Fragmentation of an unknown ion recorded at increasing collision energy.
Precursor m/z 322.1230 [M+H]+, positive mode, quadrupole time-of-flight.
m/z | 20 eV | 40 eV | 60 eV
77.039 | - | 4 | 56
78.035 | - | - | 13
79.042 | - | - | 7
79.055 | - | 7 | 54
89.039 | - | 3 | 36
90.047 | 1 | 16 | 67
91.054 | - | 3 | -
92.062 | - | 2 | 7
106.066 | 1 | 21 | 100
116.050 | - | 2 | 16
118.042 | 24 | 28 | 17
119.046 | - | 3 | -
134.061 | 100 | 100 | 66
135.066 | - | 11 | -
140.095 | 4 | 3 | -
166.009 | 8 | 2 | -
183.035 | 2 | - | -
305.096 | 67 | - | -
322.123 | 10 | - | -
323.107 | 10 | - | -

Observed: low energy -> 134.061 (C8H8NO+) base peak; high energy -> 106.066 (C7H8N+) base peak.
Formula: C15H19N3O3S
Smiles: CC(C)(C)c1noc(CS(=O)Cc2cccc(C(N)=O)c2)n1
